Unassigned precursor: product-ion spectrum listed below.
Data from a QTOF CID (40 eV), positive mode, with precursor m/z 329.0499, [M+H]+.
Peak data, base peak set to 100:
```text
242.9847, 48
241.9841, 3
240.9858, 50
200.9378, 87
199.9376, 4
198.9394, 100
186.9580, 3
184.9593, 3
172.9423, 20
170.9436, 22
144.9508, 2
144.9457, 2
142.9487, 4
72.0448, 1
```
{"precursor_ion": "C13H18BrN2O3+", "fragments": "240.9858 C10H10BrO2+; 198.9394 C7H4BrO2+; 184.9593 C7H6BrO+; 170.9436 C6H4BrO+; 142.9487 C5H4Br+", "formula": "C13H17BrN2O3", "rdbe": "6", "groups": "amide, benzene ring, aryl bromide", "smiles": "CC(C)Oc1cc(Br)cc(C(=O)NCCC(N)=O)c1"}
